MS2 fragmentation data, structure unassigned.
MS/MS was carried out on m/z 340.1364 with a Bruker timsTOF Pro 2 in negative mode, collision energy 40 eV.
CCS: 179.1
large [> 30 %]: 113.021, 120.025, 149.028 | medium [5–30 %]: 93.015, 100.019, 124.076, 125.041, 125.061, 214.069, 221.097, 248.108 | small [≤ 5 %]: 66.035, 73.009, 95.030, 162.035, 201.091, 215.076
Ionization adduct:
[M-H]-
Which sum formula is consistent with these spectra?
C17H21F2NO4
Q: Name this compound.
3-{N-[(2,3-difluorophenyl)methyl]-2-(oxan-4-yl)acetamido}propanoic acid
Please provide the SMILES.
O=C(O)CCN(Cc1cccc(F)c1F)C(=O)CC1CCOCC1
